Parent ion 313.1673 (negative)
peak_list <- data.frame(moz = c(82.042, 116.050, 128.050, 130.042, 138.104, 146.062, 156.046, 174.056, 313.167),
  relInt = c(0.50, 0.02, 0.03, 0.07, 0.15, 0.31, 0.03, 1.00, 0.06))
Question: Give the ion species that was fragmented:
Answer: [M-H]-
Question: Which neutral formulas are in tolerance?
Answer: C17H22N4O2 (+1.0 ppm), C12H25F3N4S (-2.0 ppm), C14H28F2O3S (+5.9 ppm), C11H24F2N4O4 (-6.3 ppm); 29 CHNOPSFCl formulas within 10 ppm
Question: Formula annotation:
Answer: C17H22N4O2
Question: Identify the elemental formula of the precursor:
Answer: C17H21N4O2-
Question: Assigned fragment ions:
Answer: 174.056 C10H8NO2-; 146.062 C9H8NO-; 138.104 C7H12N3-; 130.042 C7H4N3-; 128.050 C9H6N-; 82.042 C3H4N3-
Question: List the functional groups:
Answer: alcohol, urea, benzene ring, pyrazole
Question: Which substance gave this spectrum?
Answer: 3-(1-tert-butyl-1H-pyrazol-5-yl)-1-(2-hydroxy-2,3-dihydro-1H-inden-1-yl)urea
Question: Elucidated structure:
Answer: CC(C)(C)n1nccc1NC(=O)NC1c2ccccc2CC1O
Question: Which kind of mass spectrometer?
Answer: Bruker timsTOF Pro 2
Question: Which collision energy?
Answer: 20/40/60 eV combined
Question: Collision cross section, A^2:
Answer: 181.2
